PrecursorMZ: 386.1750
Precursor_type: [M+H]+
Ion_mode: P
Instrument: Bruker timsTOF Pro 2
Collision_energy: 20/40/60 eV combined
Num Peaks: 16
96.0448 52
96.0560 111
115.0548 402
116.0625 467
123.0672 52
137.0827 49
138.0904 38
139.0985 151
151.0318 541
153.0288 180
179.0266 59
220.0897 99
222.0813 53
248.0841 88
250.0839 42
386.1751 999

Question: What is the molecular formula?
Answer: C20H24ClN5O
Question: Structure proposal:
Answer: Clc1cccc(C2(C(=O)N3CCC(N(C)Cc4nccc(N)n4)C3)CC2)c1
